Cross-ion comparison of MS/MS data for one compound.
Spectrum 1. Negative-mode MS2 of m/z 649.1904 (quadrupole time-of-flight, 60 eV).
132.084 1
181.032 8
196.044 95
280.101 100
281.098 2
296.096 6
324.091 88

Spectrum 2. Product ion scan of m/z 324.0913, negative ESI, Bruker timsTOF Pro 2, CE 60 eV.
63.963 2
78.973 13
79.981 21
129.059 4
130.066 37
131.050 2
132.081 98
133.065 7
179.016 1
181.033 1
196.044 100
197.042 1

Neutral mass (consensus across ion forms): 325.0988 from 649.1904 as [2M-H]-; 325.0986 from 324.0913 as [M-H]-
Formula	C15H19NO5S
Fragments	from the [M-H]- precursor, 196.044 C9H10NO2S-, 79.981 H2NO2S-, 78.973 HNO2S-
Name	1-(2,3-dihydro-1H-indene-5-sulfonyl)-3-hydroxypiperidine-3-carboxylic acid
Smiles	O=C(O)C1(O)CCCN(S(=O)(=O)c2ccc3c(c2)CCC3)C1
